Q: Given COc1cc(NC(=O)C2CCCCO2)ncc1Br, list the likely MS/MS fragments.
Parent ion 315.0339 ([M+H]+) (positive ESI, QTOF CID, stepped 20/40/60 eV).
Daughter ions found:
315.0345,1000 [C12H16BrN2O3+]  297.0241,42 [C12H14BrN2O2+]  254.9768,22 [C9H8BrN2O2+]  228.9615,105 [C7H6BrN2O2+]  202.9819,440 [C6H8BrN2O+]  185.9553,69 [C6H5BrNO+]  170.9321,22 [C5H2BrNO+]  124.0636,20 [C6H8N2O+]  85.0655,171 [C5H9O+]  67.0550,27 [C5H7+]
